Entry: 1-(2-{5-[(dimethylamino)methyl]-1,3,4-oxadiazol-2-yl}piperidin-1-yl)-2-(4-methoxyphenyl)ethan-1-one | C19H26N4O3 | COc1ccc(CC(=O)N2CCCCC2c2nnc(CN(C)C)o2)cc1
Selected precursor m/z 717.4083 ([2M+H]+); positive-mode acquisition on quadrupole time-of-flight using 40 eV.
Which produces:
- peak 84.0821 40 C5H10N+
- peak 109.0763 13 C6H9N2+
- peak 211.1556 75 C10H19N4O+
- peak 232.1362 11
- peak 233.1401 13 C12H17N4O+
- peak 359.2091 100 C19H27N4O3+
Collision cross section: 261.1
